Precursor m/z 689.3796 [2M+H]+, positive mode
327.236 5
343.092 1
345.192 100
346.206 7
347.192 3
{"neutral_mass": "344.1848", "formula": "C18H24N4O3", "fragments": "345.192 C18H25N4O3+", "instrument": "Bruker timsTOF Pro 2", "collision_energy": "20 eV"}
